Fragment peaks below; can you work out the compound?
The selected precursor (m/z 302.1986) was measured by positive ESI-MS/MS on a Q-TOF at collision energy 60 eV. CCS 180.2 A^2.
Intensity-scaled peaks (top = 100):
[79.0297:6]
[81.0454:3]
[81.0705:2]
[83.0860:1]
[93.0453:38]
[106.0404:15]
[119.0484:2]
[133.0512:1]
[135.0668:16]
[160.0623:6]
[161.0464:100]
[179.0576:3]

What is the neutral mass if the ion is [M+H]+? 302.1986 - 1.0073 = 301.1913 Da.
Formula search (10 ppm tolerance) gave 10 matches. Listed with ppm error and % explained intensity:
C13H24FN5O2 -0.3 ppm, 77%
C14H28N3O2P -2.0 ppm, 90%
C15H28ClN3O -2.5 ppm, 67%
C16H23N5O +3.5 ppm, 99%
On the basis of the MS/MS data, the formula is C16H23N5O (+3.5 ppm; 8 rings and double bonds).
Fragment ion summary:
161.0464 C7H5N4O+, loss of C9H19N
160.0623 C7H6N5+, loss of C9H18O
135.0668 C6H7N4+, loss of C10H17NO
These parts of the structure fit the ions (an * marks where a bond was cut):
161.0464 *C(=O)c1nc2nccc(C)n2n1
135.0668 *c1nc2nccc(C)n2n1
Hence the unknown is Cc1ccnc2nc(C(=O)NCC3CCCCCCC3)nn12, corresponding to C16H23N5O.
